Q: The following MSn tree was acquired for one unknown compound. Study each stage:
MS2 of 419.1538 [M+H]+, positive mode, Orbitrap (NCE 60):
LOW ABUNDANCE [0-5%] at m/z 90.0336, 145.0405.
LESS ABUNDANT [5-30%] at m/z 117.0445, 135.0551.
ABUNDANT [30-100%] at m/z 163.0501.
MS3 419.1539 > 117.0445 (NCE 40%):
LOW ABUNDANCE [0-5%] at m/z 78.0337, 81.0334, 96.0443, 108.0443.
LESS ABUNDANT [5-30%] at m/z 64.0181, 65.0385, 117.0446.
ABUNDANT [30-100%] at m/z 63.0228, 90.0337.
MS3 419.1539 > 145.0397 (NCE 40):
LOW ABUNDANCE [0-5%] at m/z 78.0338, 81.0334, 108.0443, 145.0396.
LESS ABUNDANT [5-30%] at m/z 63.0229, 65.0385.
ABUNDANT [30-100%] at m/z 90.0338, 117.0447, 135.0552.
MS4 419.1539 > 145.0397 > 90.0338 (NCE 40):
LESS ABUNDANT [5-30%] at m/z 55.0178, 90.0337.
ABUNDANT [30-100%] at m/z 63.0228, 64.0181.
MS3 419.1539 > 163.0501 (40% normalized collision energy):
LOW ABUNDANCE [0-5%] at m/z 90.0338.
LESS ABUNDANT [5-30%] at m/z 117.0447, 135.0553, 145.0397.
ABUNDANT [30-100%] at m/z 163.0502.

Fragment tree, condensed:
C23H23N4O2S+ -(C16H18N2O2S)-> C7H5N2+
C23H23N4O2S+ -(C15H18N2OS)-> C8H5N2O+ -(C2HNO)-> C6H4N+
formula: C23H22N4O2S
smiles: COc1ccccc1-c1csc(C2CCN(C(=O)c3cn4ccccc4n3)CC2)n1
